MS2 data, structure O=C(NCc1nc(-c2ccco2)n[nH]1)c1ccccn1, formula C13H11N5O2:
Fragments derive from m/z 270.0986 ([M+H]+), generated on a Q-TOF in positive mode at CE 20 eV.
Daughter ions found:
78.034 36 C5H4N+
94.029 24
105.045 47 C6H5N2+
106.029 52 C6H4NO+
123.056 143 C6H7N2O+
148.051 999 C7H6N3O+
252.089 187 C13H10N5O+
270.099 482 C13H12N5O2+
Ion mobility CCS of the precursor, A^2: 160.0
